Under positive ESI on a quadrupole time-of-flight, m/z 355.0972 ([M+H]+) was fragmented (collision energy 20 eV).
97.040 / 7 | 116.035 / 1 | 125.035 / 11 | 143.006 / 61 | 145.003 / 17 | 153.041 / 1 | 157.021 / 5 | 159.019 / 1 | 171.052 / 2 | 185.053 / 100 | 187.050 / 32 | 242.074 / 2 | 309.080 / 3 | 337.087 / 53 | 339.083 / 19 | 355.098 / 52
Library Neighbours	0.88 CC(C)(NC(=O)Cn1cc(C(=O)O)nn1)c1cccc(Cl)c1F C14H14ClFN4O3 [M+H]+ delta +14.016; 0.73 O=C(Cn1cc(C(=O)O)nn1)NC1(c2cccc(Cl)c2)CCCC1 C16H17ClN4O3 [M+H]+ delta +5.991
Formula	C15H16ClFN4O3
Neutral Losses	H2O (water) to 337.087
Groups	carboxylic acid; amide; benzene ring; aryl fluoride; aryl chloride
Smiles	CC(C)C(NC(=O)Cn1cc(C(=O)O)nn1)c1ccc(Cl)cc1F
Name	1-({[1-(4-chloro-2-fluorophenyl)-2-methylpropyl]carbamoyl}methyl)-1H-1,2,3-triazole-4-carboxylic acid
